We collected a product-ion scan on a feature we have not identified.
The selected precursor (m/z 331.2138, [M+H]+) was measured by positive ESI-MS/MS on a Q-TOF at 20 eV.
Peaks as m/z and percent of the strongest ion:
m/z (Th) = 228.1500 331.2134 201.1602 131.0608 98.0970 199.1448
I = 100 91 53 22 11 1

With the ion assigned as [M+H]+, the free molecule has mass 331.2138 - 1.0073 = 330.2065.
How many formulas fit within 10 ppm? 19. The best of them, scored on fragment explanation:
C16H31N2O3P -2.1 ppm, 88%
C9H28FN8O2P +2.5 ppm, 88%
C17H31ClN2O2 -2.7 ppm, 88%
C18H26N4O2 +2.9 ppm, 100%
C11H23FN10O +7.5 ppm, 88%
Best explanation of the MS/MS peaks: C18H26N4O2 (+2.9 ppm, RDBE 8).
Fragment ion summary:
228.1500 C14H18N3+, loss of C4H9NO2
201.1602 C10H21N2O2+, loss of C8H6N2
131.0608 C8H7N2+, loss of C10H20N2O2
98.0970 C6H12N+, loss of C12H15N3O2
Here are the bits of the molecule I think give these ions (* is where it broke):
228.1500 *CC1CCCCN1Cc1ccc2cn[nH]c2c1
201.1602 *N1CCCCC1COC(=O)NCCC
131.0608 *Cc1ccc2cn[nH]c2c1
Solution: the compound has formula C18H26N4O2 and SMILES CCCNC(=O)OCC1CCCCN1Cc1ccc2cn[nH]c2c1.
